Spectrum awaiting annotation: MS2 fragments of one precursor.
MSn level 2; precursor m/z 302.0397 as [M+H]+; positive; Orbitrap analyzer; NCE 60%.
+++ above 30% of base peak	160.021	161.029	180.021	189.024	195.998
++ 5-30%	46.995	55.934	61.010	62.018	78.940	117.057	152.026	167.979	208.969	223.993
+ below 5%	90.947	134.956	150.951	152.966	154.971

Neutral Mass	301.0328
Precursor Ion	C16H13ClNOS+
Fragments	223.993 C10H7ClNOS+, 208.969 C9H4ClNOS+, 195.998 C9H7ClNS+, 189.024 C10H7NOS+, 180.021 C9H7ClNO+, 161.029 C9H7NS+, 160.021 C9H6NS+, 152.026 C8H7ClN+
Formula	C16H12ClNOS
Smiles	Cn1c(=O)c(Sc2ccccc2)c(Cl)c2ccccc21
